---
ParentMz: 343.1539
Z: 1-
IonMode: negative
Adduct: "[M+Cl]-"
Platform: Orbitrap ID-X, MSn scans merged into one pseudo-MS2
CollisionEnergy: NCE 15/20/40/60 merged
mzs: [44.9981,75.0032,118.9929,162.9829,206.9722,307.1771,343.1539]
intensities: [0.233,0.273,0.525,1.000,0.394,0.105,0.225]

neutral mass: 308.1848
formula: C15H24N4O3
fragments: 307.1771 C15H23N4O3-
smiles: C1COCCC1c1nnc(C2CCCCN2C(=O)NCC)o1
